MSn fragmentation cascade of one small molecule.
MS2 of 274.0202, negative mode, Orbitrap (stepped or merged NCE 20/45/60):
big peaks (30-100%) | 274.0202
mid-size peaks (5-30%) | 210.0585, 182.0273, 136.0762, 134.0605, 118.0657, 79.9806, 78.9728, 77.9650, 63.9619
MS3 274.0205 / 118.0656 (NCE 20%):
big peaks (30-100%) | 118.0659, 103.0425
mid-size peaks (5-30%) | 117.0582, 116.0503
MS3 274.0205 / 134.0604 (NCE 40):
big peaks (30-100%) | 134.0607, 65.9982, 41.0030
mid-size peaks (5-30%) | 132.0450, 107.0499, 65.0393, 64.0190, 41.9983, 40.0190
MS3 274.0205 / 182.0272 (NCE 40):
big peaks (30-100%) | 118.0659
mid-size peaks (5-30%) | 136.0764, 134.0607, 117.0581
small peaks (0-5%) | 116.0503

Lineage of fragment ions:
C10H12NO4S2-, minus C2H4O2S gives C8H8NO2S-
1. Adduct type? [M-H]-
2. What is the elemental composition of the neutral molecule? C10H13NO4S2
3. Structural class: Organoheterocyclic compounds / Thiochromanes
4. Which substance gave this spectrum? meticrane
5. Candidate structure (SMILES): Cc1cc2c(cc1S(N)(=O)=O)S(=O)(=O)CCC2
